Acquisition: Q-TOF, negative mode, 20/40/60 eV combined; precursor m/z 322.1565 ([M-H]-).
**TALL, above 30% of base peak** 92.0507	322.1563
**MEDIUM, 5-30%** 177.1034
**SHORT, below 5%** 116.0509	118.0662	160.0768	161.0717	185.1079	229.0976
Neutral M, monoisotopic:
323.1634
What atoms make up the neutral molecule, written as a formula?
C19H21N3O2
What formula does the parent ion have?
C19H20N3O2-
Q: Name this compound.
2-methyl-N-phenyl-2-{[2-(pyridin-3-yl)cyclopropyl]formamido}propanamide
Tentative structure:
CC(C)(NC(=O)C1CC1c1cccnc1)C(=O)Nc1ccccc1
